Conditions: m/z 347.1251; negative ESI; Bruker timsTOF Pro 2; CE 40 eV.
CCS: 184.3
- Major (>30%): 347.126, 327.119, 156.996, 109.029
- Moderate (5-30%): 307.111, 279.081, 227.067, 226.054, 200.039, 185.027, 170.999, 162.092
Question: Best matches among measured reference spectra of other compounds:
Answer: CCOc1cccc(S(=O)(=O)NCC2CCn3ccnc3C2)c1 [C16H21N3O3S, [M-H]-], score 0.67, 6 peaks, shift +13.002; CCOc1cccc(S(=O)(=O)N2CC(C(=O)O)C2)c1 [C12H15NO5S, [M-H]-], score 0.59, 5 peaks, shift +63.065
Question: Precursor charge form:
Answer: [M-H]-
Question: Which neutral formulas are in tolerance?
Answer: C15H22F2N2O3S (+1.3 ppm), C10H25FN4O4S2 (+6.5 ppm), C17H29ClOS2 (-7.1 ppm), C12H26FO8P (-7.3 ppm), C19H22FO3P (+9.5 ppm); 84 CHNOPSFCl formulas within 10 ppm
Question: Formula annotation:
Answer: C15H22F2N2O3S
Question: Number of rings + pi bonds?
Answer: 5
Question: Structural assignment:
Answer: CCOc1cccc(S(=O)(=O)NC2CCN(CC(F)F)CC2)c1
Question: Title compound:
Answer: N-[1-(2,2-difluoroethyl)piperidin-4-yl]-3-ethoxybenzene-1-sulfonamide
